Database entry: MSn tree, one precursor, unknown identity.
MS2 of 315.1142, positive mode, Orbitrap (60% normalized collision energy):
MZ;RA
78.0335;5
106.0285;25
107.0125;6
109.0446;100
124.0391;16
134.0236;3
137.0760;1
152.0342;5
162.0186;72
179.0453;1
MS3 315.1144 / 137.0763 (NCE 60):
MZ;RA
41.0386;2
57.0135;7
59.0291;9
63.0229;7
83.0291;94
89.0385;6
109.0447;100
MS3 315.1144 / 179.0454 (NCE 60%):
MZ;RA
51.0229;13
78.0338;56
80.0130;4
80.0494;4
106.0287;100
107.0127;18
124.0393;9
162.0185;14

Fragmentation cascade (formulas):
C17H16FN2O3+, minus C8H6N2O3 gives C9H10F+
C17H16FN2O3+, minus C9H9F gives C8H7N2O3+
ADDUCT: [M+H]+
FORMULA: C17H15FN2O3
SMILES: CC(CNC(=O)c1cccc2[nH]c(=O)oc12)c1cccc(F)c1
